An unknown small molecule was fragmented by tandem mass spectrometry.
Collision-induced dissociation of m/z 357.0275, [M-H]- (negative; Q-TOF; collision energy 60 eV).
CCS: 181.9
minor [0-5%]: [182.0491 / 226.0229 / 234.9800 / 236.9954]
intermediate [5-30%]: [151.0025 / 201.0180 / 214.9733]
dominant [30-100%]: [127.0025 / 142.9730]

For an [M-H]- ion, the uncharged species has mass 357.0275 + 1.0073 = 358.0348 Da.
Accurate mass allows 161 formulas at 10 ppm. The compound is C18H12ClFN2OS (+1.4 ppm, 13 rings plus double bonds).
The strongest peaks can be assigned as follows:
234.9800 C12H5ClFS-, loss of C6H6N2O
214.9733 C12H4ClS-, loss of C6H7FN2O
201.0180 C12H6FS-, loss of C6H5ClN2O
142.9730 C6H4ClS-, loss of C12H7FN2O
127.0025 C6H4FS-, loss of C12H7ClN2O
The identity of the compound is O=C(Nc1ccncc1)c1c(F)cccc1Sc1ccc(Cl)cc1, formula C18H12ClFN2OS.
